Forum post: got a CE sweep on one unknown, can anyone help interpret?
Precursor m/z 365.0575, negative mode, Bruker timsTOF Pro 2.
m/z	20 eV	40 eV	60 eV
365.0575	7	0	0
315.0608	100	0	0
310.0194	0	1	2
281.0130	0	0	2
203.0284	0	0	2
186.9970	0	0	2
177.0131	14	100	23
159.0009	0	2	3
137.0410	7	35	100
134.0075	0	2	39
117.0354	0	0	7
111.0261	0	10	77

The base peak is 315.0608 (C16H12FN2O2S-) when the collision energy is low and 137.0410 (C8H6FO-) when it is high.
Which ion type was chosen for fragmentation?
[M-H]-
Note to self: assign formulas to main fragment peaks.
315.0608 C16H12FN2O2S-; 177.0131 C8H5N2OS-; 137.0410 C8H6FO-; 134.0075 C7H4NS-
Formula:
C17H13F3N2O2S
Candidate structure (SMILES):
CC(NC(=O)c1ccc2ncsc2c1)c1ccc(F)cc1OC(F)F
Name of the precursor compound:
N-[(1S)-1-[2-(difluoromethoxy)-4-fluorophenyl]ethyl]-1,3-benzothiazole-6-carboxamide
